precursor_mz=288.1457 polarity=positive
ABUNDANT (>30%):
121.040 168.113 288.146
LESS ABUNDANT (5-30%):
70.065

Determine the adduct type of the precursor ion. [M+H]+
Computed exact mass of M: 287.1382
Proposed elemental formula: C14H17N5O2
Note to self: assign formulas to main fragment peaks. 168.113 C8H14N3O+; 121.040 C6H5N2O+; 70.065 C4H8N+
Translate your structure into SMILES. CCc1nc(C2CCCN2C(=O)Nc2ccncc2)no1
Instrument: Orbitrap ID-X
CE: 15% (normalized)
